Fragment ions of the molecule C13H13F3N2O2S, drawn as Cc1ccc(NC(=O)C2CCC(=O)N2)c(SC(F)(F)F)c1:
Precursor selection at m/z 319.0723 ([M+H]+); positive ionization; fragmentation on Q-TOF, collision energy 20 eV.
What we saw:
m_z:84.044, i:100, assignment:C4H6NO+ | m_z:168.028, i:5, assignment:C8H7FNS+ | m_z:188.035, i:11 | m_z:208.041, i:25, assignment:C8H9F3NS+ | m_z:216.049, i:6 | m_z:233.076, i:13 | m_z:299.064, i:4, assignment:C13H13F2N2O2S+ | m_z:319.073, i:12, assignment:C13H14F3N2O2S+
Ion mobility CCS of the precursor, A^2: 172.7
